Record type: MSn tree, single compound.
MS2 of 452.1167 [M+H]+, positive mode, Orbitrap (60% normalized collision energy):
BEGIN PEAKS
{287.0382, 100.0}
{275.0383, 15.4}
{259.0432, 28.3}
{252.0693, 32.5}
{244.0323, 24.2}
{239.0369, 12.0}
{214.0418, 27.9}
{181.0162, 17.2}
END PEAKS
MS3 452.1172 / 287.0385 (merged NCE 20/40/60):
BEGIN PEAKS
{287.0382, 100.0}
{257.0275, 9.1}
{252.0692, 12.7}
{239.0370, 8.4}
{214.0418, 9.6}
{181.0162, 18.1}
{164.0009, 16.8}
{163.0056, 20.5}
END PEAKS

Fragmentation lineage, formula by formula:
C24H20ClFN3O3+, minus C9H11NO2 gives C15H9ClFN2O+
State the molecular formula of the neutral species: C24H19ClFN3O3
Compound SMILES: CCOc1ccccc1NC(=O)Cn1c(=O)nc(-c2ccccc2F)c2cc(Cl)ccc21
